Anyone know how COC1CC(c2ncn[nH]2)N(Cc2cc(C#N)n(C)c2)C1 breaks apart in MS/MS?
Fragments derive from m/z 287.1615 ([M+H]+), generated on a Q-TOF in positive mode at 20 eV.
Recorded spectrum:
- 119.0611:100.0 = C7H7N2+
- 135.0670:5.5 = C6H7N4+
- 167.0932:21.2 = C7H11N4O+
- 287.1622:10.4 = C14H19N6O+
